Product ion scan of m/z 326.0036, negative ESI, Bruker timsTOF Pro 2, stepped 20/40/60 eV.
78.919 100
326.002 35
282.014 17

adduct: [M-H]-
neutral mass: 327.0106
formula: C13H14BrNO4
diagnostic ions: 78.919 = bromide
groups: carboxylic acid; amide; methoxy; benzene ring; aryl bromide
smiles: COC1CC(NC(=O)c2cc(Br)cc(C(=O)O)c2)C1
